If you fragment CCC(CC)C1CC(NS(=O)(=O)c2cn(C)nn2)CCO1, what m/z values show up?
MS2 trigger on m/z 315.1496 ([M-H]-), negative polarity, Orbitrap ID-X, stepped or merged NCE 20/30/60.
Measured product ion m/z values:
productMz = [58.0293, 63.9619, 64.9698, 67.0297, 82.0657, 105.9964, 123.0923, 138.1283, 152.1439, 187.0541, 193.1704, 198.1493, 239.1760, 257.1325, 287.1433, 315.1495];
i = [189, 999, 59, 38, 87, 39, 94, 75, 46, 459, 41, 57, 267, 584, 240, 293];
label = ["", "O2S-", "HO2S-", "C3H3N2-", "C5H8N-", "C2H4NO2S-", "", "C9H16N-", "C10H18N-", "", "", "", "", "", "", "C13H23N4O3S-"]
